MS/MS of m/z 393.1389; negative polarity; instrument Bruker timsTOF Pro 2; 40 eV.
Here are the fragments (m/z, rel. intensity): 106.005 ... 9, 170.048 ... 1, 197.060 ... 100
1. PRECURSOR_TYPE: [M-H]-
2. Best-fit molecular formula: C21H22N4O2S
3. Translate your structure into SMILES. Cc1ccc(-c2nc(C#N)c(NCC(c3cccs3)N3CCOCC3)o2)cc1
